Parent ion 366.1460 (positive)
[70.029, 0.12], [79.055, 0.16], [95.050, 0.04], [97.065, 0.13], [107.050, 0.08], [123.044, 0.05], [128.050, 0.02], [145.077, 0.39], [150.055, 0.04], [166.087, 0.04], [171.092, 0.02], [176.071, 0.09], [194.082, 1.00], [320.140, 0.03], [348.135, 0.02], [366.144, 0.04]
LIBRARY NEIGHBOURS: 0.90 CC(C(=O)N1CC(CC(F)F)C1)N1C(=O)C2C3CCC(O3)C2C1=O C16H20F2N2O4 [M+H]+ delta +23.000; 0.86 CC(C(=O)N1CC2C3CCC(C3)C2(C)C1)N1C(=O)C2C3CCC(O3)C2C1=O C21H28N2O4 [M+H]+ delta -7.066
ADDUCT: [M+H]+
CANDIDATE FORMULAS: C20H19N3O4 (+3.2 ppm), C11H24N7O3PS (-3.2 ppm), C17H21ClFN5O (-8.6 ppm); 86 CHNOPSFCl formulas within 10 ppm
FORMULA: C20H19N3O4
FRAGMENTS: 194.082 C10H12NO3+; 145.077 C9H9N2+; 79.055 C6H7+
GROUPS: amide; imide; benzene ring; pyridine
SMILES: CC(C(=O)Nc1ccc2ccccc2n1)N1C(=O)C2C3CCC(O3)C2C1=O
INSTRUMENT: Bruker timsTOF Pro 2
COLLISION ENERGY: 40 eV
CCS: 183.3
